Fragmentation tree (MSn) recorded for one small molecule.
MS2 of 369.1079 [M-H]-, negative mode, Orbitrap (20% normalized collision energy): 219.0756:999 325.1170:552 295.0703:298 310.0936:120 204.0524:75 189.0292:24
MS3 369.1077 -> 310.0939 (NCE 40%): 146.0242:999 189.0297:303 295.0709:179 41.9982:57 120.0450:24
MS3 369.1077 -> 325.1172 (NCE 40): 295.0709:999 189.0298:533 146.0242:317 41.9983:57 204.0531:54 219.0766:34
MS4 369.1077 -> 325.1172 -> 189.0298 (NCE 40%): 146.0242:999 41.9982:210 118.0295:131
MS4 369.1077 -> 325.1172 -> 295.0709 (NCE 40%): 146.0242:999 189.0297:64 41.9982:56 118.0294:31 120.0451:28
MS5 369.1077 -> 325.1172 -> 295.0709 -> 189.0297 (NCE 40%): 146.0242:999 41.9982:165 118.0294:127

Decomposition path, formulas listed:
C19H17N2O6- -(C2H3O2)-> C17H14N2O4-
C19H17N2O6- -(CO2)-> C18H17N2O4- -(C2H6)-> C16H11N2O4-
Empirical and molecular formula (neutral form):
C19H18N2O6
What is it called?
(2R)-(((4,7-dimethoxy-1H-indol-2-yl)carbonyl)amino)(4-hydroxyphenyl)ethanoic acid
2D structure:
COc1ccc(OC)c2[nH]c(C(=O)NC(C(=O)O)c3ccc(O)cc3)cc12
